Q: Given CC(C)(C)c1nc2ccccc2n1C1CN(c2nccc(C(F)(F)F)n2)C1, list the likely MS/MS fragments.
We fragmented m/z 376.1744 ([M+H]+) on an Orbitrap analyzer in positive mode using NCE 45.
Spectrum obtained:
strong (>30%): 202.0585
medium (5-30%): 165.0266 174.0271 192.0377 201.1382
weak (<5%): 182.0526 187.1226 376.1741
